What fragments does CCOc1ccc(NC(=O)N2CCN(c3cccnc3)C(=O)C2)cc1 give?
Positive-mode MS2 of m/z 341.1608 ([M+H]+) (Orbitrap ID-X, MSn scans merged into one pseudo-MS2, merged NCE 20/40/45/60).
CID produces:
LARGE, 30-100%: m/z 107.0602 [C6H7N2+] 121.0759 [C7H9N2+] 150.1025 [C8H12N3+] 178.0975 [C9H12N3O+] 341.1605 [C18H21N4O3+]
MEDIUM, 5-30%: m/z 51.0229 56.0494 [C3H6N+] 67.0416 [C4H5N+] 78.0337 [C5H4N+] 79.0415 [C5H5N+] 80.0493 [C5H6N+] 94.0524 [C5H6N2+] 94.0650 [C6H8N+] 119.0602 [C7H7N2+] 133.0759 [C8H9N2+] 176.0819 [C9H10N3O+]
SMALL, 0-5%: m/z 52.0307 53.0385 95.0602 [C5H7N2+] 121.0395 [C6H5N2O+]
